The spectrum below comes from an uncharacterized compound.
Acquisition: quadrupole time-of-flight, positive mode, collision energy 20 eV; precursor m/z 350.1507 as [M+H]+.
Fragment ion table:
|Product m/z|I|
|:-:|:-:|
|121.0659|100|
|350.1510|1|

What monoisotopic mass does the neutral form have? 349.1426. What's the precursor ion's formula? C20H20N3O3+. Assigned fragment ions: 121.0659 C8H9O+. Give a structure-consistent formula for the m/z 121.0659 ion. C8H9O+. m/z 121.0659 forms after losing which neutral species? C12H11N3O2. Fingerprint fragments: 121.0659 = methoxybenzyl. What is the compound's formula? C20H19N3O3. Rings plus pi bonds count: 13. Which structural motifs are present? amide; methoxy; benzene ring; pyrazole. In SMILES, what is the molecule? COc1ccc(Cn2ccc(NC(=O)C3COc4ccccc43)n2)cc1.
